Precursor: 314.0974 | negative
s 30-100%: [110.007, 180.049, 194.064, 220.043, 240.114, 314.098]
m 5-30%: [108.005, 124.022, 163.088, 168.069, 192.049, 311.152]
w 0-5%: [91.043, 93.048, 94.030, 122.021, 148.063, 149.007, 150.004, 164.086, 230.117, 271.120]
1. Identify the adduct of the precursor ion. [M-H]-
2. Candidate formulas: C12H20ClF2NO4 (-0.7 ppm), C16H17N3O2S (+1.7 ppm), C8H13F4N7O2 (-6.4 ppm); 48 CHNOPSFCl formulas within 10 ppm
3. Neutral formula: C16H17N3O2S
4. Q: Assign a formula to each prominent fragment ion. 220.043 C11H10NO2S-, 163.088 C9H11N2O-, 124.022 C6H6NS-, 110.007 C5H4NS-, 108.005 C6H4S-
5. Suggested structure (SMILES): CN(C)C(=O)c1ccc(NC(=O)CSc2ccccn2)cc1
6. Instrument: Bruker timsTOF Pro 2
7. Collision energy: 20/40/60 eV combined
8. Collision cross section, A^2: 182.6
